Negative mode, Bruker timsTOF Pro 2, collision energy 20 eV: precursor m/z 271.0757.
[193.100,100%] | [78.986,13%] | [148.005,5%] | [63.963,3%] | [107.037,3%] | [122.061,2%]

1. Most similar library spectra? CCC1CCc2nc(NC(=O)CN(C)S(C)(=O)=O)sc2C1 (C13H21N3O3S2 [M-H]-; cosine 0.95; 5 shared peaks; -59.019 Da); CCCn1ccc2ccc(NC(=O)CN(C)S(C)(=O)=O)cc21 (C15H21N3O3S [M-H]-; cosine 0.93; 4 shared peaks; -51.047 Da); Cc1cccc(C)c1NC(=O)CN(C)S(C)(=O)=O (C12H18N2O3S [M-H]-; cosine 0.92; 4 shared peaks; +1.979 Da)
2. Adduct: [M-H]-
3. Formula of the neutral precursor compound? C11H16N2O4S
4. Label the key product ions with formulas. 193.100 C10H13N2O2-; 78.986 CH3O2S-; 63.963 O2S-
5. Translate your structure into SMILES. COc1cccc(NC(=O)CN(C)S(C)(=O)=O)c1
